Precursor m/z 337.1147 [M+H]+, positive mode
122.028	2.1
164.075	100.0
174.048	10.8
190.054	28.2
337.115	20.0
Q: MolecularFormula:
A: C12H18F2N4O3S
Q: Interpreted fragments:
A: 190.054 C7H12NO3S+, 174.048 C6H6F2N3O+, 164.075 C6H14NO2S+
Q: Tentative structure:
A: CC1CCN(C(=O)Nc2cnn(CC(F)F)c2)CCS1(=O)=O
Q: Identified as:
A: N-[1-(2,2-difluoroethyl)-1H-pyrazol-4-yl]-7-methyl-1,1-dioxo-1lambda6,4-thiazepane-4-carboxamide
Q: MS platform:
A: Bruker timsTOF Pro 2
Q: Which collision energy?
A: 20 eV
Q: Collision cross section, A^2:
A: 177.9
